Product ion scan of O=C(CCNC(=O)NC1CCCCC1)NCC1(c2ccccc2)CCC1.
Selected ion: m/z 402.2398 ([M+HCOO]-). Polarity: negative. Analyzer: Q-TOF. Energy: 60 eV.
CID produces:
strong (>30%):
131.085 202.124 231.151
medium (5-30%):
141.104 174.091 202.118
